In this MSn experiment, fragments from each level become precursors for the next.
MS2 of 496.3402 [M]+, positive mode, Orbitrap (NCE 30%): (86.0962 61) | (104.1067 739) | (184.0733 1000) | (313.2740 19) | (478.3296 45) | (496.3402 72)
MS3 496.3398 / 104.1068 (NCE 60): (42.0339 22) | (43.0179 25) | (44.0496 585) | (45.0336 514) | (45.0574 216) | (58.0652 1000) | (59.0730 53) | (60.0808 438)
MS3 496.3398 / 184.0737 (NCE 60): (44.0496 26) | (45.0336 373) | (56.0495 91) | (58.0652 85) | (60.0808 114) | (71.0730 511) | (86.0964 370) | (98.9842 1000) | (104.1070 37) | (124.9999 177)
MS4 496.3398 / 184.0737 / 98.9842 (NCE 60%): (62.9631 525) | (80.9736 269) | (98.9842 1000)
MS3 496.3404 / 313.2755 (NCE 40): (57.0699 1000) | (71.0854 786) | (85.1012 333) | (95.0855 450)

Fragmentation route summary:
C24H51NO7P+, minus C19H37O6P gives C5H14NO+
C24H51NO7P+, minus C19H36O3 gives C5H15NO4P+, minus C5H11N gives H4O4P+
C24H51NO7P+, minus C5H14NO4P gives C19H37O3+
FORMULA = C24H51NO7P+
SMILES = C(CCCCCCCC)CCCCCCC(=O)OCC(O)COP(=O)(O)OCC[N+](C)(C)C
